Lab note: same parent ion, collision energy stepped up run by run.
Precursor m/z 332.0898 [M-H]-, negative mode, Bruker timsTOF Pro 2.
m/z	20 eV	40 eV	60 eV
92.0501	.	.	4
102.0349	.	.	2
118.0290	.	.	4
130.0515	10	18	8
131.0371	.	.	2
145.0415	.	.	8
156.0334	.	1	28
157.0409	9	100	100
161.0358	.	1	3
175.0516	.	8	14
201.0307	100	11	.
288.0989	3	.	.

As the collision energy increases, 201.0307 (C10H5N2O3-) gives way to 157.0409 (C9H5N2O-) as the dominant ion.
{"fragments": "201.0307 C10H5N2O3-, 175.0516 C9H7N2O2-, 157.0409 C9H5N2O-, 156.0334 C9H4N2O-, 130.0515 C5H8NO3-", "formula": "C15H15N3O6", "smiles": "O=C(O)C1COCCN1C(=O)Cn1c(=O)[nH]c2ccccc2c1=O", "name": "4-[2-(2,4-dioxo-1,2,3,4-tetrahydroquinazolin-3-yl)acetyl]morpholine-3-carboxylic acid"}
